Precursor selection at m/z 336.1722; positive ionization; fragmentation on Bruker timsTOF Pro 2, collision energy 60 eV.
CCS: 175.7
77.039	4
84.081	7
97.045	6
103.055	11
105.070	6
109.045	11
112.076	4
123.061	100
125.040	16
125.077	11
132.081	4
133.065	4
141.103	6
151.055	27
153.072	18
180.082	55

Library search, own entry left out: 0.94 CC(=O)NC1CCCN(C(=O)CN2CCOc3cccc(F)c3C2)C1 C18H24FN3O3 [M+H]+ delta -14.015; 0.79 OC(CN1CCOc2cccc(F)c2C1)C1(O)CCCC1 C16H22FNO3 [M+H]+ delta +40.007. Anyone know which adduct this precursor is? [M+H]+. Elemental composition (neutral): C17H22FN3O3. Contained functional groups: amide; tertiary amine; benzene ring; piperidine; aryl fluoride. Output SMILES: NC(=O)C1CCCN(C(=O)CN2CCOc3cccc(F)c3C2)C1.
